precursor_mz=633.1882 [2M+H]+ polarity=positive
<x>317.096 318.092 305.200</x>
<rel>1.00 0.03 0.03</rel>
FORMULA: C13H17FN2O4S
INSTRUMENT: Bruker timsTOF Pro 2
COLLISION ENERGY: 20 eV
CCS: 239.6
